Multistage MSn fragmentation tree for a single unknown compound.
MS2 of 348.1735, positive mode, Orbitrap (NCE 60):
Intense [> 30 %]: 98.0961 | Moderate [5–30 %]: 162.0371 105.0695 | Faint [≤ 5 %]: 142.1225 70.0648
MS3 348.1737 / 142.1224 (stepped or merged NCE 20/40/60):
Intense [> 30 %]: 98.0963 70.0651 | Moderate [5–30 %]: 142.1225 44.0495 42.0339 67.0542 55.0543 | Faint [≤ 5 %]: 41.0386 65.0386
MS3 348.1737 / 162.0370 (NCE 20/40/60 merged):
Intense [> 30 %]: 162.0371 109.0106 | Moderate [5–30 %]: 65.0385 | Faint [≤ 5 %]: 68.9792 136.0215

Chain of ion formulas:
C18H26N3O2S+, minus C10H10N2OS gives C8H16NO+
C18H26N3O2S+, minus C9H18N2O2 gives C9H8NS+
- Identify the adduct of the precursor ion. [M+H]+
- Give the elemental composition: C18H25N3O2S
- Give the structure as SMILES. N1(CC(=O)NCCc2nc3ccccc3s2)CCCCC1CCO
